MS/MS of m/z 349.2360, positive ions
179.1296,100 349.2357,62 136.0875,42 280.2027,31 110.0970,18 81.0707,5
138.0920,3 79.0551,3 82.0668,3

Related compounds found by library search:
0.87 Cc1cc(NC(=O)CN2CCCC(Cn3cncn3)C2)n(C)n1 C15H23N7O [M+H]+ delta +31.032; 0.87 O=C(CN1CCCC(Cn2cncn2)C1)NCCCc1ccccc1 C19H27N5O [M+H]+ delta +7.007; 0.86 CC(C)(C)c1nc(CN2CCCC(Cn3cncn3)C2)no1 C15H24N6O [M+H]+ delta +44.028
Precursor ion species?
[M+H]+
Neutral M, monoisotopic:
348.2274
Formula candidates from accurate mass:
C22H33FS (+0.1 ppm), C14H29FN6O3 (+0.6 ppm), C19H31F3O2 (+3.2 ppm), C17H28N6O2 (+3.9 ppm), C22H30F2O (+6.5 ppm); 22 CHNOPSFCl formulas within 10 ppm
What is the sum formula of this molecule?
C17H28N6O2
Rings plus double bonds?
7
Any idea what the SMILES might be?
CC(=O)NC1CCCN(C(=O)CN2CCC(Cn3cncn3)CC2)C1
Record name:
N-[1-(2-{4-[(1H-1,2,4-triazol-1-yl)methyl]piperidin-1-yl}acetyl)piperidin-3-yl]acetamide
Which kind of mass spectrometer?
Bruker timsTOF Pro 2
CE:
20/40/60 eV combined
